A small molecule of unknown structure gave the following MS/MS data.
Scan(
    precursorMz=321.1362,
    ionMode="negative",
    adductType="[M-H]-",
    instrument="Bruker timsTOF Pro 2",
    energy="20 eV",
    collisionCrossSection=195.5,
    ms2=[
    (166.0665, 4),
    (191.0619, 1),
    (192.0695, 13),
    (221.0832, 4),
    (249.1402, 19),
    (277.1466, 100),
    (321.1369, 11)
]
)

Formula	C18H18N4O2
Smiles	CC(C)(C)n1cc(C=Cc2cc(C(=O)O)c3ccccc3n2)nn1
Name	2-[2-(1-tert-butyl-1H-1,2,3-triazol-4-yl)ethenyl]quinoline-4-carboxylic acid
